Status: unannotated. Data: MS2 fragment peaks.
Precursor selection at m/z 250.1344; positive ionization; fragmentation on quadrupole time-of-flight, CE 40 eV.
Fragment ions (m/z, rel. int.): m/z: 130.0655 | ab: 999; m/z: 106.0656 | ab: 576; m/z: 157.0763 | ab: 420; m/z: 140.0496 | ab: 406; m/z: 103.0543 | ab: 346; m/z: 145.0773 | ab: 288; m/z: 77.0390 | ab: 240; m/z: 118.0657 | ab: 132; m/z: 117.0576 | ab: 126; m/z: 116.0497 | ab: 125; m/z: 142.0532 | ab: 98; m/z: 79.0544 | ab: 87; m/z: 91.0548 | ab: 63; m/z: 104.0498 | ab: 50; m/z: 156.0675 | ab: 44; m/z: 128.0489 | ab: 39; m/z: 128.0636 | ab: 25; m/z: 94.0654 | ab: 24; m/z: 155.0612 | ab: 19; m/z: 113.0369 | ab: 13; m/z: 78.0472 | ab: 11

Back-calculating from [M+H]+, 250.1344 - 1.0073 yields a neutral mass of 249.1271 Da.
How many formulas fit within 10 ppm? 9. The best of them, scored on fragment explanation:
C16H15N3 +2.1 ppm, 99%
C13H16FN3O -2.5 ppm, 89%
C6H13F2N9 +3.7 ppm, 92%
C8H19N5O2S +4.7 ppm, 28%
C15H20ClN -5.2 ppm, 74%
With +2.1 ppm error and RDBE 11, C16H15N3 fits the fragments better than the alternatives.
Diagnostic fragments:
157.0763 C10H9N2+, loss of C6H7N
145.0773 C9H9N2+, loss of C7H7N
140.0496 C10H6N+, loss of C6H10N2
106.0656 C7H8N+, loss of C9H8N2
77.0390 C6H5+, loss of C10H11N3; phenyl
Substructure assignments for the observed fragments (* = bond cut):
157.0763 *Cc1c[nH]nc1-c1ccccc1
145.0773 *c1c[nH]nc1-c1ccccc1
106.0656 *CNc1ccccc1
Identification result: N-[(3-phenyl-1H-pyrazol-4-yl)methyl]aniline (C16H15N3) with SMILES c1ccc(NCc2c[nH]nc2-c2ccccc2)cc1.
